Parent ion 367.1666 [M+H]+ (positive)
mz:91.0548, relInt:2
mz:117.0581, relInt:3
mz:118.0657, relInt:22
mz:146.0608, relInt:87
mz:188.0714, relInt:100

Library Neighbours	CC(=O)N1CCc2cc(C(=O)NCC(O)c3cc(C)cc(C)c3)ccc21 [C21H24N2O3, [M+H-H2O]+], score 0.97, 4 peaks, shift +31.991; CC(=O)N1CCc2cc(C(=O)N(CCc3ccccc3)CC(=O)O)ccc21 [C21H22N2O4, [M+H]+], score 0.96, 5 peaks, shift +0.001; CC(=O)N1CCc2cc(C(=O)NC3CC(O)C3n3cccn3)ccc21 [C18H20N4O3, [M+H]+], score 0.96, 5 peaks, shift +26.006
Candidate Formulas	C11H20F6N6O (-2.6 ppm), C11H26ClF3N6S (+3.5 ppm), C21H22N2O4 (+3.7 ppm); 81 CHNOPSFCl formulas within 10 ppm
Formula	C21H22N2O4
Fragments	188.0714 C11H10NO2+, 146.0608 C9H8NO+, 118.0657 C8H8N+
Diagnostic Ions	91.0548 = benzyl/tropylium
Rdbe	12
Smiles	COC(=O)C(Cc1ccccc1)NC(=O)c1ccc2c(c1)CCN2C(C)=O
Name	methyl (2S)-2-[(1-acetyl-2,3-dihydro-1H-indol-5-yl)formamido]-3-phenylpropanoate
Instrument	Bruker timsTOF Pro 2
Collision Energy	stepped 20/40/60 eV
Ccs	188.5
